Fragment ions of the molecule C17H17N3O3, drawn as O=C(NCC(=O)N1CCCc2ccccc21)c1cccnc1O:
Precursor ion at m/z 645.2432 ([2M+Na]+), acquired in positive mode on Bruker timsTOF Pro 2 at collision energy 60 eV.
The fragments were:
strong (>30%): 334.117 [C17H17N3NaO3+] 144.006 [C6H3NNaO2+] 213.101 [C11H14N2NaO+]
medium (5-30%): 173.033 [C7H6N2NaO2+] 201.026 [C8H6N2NaO3+]
CCS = 249.7
